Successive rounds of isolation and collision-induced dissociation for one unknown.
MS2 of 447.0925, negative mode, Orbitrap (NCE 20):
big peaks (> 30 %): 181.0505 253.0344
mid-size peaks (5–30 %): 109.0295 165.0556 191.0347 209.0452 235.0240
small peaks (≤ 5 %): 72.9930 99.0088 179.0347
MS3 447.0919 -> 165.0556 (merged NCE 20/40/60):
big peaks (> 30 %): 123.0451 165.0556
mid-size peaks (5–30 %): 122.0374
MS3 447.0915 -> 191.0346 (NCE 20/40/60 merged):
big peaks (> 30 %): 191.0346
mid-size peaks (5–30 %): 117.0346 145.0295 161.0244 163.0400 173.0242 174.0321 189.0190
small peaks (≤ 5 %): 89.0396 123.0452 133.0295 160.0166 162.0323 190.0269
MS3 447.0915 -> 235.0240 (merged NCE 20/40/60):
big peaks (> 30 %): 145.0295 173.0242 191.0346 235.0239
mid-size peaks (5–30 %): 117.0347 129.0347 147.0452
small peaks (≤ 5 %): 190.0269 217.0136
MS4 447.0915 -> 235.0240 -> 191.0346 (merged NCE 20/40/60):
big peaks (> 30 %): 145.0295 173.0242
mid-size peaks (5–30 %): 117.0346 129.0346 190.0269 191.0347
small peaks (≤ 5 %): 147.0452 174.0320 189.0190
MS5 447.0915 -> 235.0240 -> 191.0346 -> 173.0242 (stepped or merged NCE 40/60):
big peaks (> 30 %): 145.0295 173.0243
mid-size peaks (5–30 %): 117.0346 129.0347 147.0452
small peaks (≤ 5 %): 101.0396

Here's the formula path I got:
C21H19O11- -(C12H10O8)-> C9H9O3-
C21H19O11- -(C11H12O7)-> C10H7O4-
C21H19O11- -(C10H12O5)-> C11H7O6- -(CO2)-> C10H7O4- -(H2O)-> C10H5O3-
adduct	[M-H]-
formula	C21H20O11
class	Phenylpropanoids and polyketides > Cinnamic acids and derivatives > Hydroxycinnamic acids and derivatives
smiles	COc1ccc(C=CC(=O)OC(C(=O)O)C(O)(Cc2ccc(O)c(O)c2)C(=O)O)cc1O
name	Cimicifugic acid B
reported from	Actaea racemosa, Actaea simplex, among others
